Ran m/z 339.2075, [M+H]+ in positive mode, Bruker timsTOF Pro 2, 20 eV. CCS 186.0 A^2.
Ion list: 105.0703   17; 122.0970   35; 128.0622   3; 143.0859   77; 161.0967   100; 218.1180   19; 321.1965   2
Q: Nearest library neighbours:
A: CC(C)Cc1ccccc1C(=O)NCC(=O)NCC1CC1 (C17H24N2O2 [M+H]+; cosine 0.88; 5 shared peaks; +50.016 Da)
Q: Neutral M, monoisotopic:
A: 338.1994
Q: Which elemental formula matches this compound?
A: C21H26N2O2
Q: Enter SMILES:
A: CC(C)Cc1ccccc1C(=O)NCC(=O)NCCc1ccccc1
